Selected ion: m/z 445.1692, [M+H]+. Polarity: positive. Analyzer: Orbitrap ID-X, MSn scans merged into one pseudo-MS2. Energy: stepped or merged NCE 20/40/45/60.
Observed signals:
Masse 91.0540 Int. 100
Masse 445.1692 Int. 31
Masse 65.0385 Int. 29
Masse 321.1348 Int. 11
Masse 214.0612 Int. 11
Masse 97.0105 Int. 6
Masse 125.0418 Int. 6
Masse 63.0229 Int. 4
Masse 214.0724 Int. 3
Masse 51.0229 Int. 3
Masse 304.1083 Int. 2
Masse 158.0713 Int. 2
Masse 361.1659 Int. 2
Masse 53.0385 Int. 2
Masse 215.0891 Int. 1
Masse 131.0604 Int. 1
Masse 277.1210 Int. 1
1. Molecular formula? C25H24N4O2S
2. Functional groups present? amide; lactam; benzene ring; thiophene; imidazole
3. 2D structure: CCC(NC(=O)c1ccc2c(c1)nc1n2CCN(Cc2ccccc2)C1=O)c1cccs1
